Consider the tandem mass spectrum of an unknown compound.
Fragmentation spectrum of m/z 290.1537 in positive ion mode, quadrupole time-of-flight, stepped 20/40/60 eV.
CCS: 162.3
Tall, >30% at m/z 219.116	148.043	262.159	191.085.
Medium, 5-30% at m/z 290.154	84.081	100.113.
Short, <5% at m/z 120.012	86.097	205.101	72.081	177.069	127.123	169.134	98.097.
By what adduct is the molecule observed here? [M+H]+. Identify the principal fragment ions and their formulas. 262.159 C11H24N3O2S+; 219.116 C9H19N2O2S+; 191.085 C7H15N2O2S+; 148.043 C5H10NO2S+; 84.081 C5H10N+. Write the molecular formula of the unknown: C12H23N3O3S. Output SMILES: N1(CCN2CCCNC(=O)C2CC)CCCS1(=O)=O.
